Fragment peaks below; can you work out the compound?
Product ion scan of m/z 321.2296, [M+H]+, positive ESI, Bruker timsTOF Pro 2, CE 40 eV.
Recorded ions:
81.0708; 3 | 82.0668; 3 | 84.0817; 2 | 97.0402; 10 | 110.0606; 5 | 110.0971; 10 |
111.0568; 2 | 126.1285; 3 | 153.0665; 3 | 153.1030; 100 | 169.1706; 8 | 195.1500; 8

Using [M+H]+, the arithmetic 321.2296 - 1.0073 gives 320.2223 Da for M.
Even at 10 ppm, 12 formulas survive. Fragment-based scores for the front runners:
C14H29FN4O3 -0.1 ppm, 15%
C17H28N4O2 +3.4 ppm, 94%
C10H25FN10O +8.2 ppm, 92%
C22H28N2 -9.1 ppm, 13%
Fragment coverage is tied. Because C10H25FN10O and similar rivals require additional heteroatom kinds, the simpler C17H28N4O2 is chosen (+3.4 ppm; RDBE 6).
Which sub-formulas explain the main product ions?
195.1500 C11H19N2O+, loss of C6H10N2O
169.1706 C10H21N2+, loss of C7H8N2O2
153.1030 C8H13N2O+, loss of C9H16N2O
110.0971 C7H12N+, loss of C10H17N3O2
110.0606 C6H8NO+, loss of C11H21N3O
97.0402 C4H5N2O+, loss of C13H24N2O
81.0708 C6H9+, loss of C11H20N4O2
Product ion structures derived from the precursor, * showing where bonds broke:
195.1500 *C(=O)N1CCC2CCC(C1)N2C(C)C
169.1706 *N1CCC2CCC(C1)N2C(C)C
153.1030 *C(=O)N1CCC2CCC(C1)N2*
110.0971 *C1CCC(*)N1C(C)C
The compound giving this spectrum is N-[(3-ethyl-1,2-oxazol-5-yl)methyl]-9-(propan-2-yl)-3,9-diazabicyclo[4.2.1]nonane-3-carboxamide, C17H28N4O2, SMILES N(Cc1cc(CC)no1)C(=O)N1CCC2CCC(C1)N2C(C)C.
